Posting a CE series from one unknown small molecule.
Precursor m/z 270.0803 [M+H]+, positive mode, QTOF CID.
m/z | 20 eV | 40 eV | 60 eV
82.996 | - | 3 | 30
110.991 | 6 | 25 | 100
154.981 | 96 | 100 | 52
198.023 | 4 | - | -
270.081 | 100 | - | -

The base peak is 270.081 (C12H16NO4S+) when the collision energy is low and 110.991 (C5H3OS+) when it is high.
Fragments	154.981 C6H3O3S+, 110.991 C5H3OS+, 82.996 C4H3S+
Formula	C12H15NO4S
Smiles	c1cc(C(=O)O)sc1C(=O)N(C)CC1CCOC1
